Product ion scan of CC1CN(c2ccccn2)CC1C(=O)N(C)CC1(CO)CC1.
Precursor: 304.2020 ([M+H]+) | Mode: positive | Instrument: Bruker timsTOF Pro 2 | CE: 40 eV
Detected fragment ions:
**W [up to 5%]** 83.0497 [C5H7O+], 146.0854 [C9H10N2+]
**M [5 to 30%]** 98.0973 [C6H12N+], 107.0611 [C6H7N2+], 161.1084 [C10H13N2+], 174.0799 [C10H10N2O+]
**S [over 30%]** 171.0927 [C11H11N2+], 189.1030 [C11H13N2O+]
